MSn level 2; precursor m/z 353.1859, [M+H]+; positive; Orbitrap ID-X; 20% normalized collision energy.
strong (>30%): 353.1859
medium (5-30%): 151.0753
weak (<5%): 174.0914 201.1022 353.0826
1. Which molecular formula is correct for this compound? C21H24N2O3
2. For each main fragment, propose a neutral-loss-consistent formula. 151.0753 C9H11O2+
3. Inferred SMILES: COc1cc(CN2CCCC(c3nc4ccccc4o3)C2)cc(OC)c1
